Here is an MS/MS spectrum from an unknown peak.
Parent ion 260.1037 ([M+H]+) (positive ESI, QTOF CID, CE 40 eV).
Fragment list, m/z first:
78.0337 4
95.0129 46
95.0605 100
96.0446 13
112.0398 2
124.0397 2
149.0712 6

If [M+H]+ is correct, the neutral compound is 260.1037 - 1.0073 = 259.0964 Da.
Considering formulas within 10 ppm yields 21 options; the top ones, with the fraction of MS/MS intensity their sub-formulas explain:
C10H14FN3O4 -1.6 ppm, 100%
C13H13N3O3 +2.8 ppm, 100%
C11H18NO4P -3.6 ppm, 100%
C8H14ClN7O +6.1 ppm, 100%
Tie-break: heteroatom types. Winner C13H13N3O3 (+2.8 ppm, RDBE 9); runner-up C10H14FN3O4 needs more element kinds.
Main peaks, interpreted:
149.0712 C8H9N2O+, loss of C5H5NO2
96.0446 C5H6NO+, loss of C8H8N2O2
95.0605 C5H7N2+, loss of C8H7NO3
95.0129 C5H3O2+, loss of C8H11N3O
78.0337 C5H4N+, loss of C8H10N2O3
Here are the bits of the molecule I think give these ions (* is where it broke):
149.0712 *CCC(=O)Nc1ccncc1
95.0605 *Nc1ccncc1
95.0129 *C(=O)c1ccoc1
78.0337 *c1ccncc1
These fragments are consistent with 3-[(furan-3-yl)formamido]-N-(pyridin-4-yl)propanamide, C13H13N3O3 (C(CC(=O)Nc1ccncc1)NC(=O)c1ccoc1).
